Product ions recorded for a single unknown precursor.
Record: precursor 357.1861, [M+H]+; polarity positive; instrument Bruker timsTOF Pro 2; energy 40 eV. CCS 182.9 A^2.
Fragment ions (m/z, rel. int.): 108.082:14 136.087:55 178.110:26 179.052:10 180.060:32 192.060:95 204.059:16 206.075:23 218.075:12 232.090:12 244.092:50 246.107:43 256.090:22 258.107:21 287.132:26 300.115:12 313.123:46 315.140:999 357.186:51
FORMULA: C18H24N6S
SMILES: c1(CC)cc2c(N3CCC(c4nncn4C(C)C)CC3)ncnc2s1
NAME: 1-{6-ethylthieno[2,3-d]pyrimidin-4-yl}-4-[4-(propan-2-yl)-4H-1,2,4-triazol-3-yl]piperidine
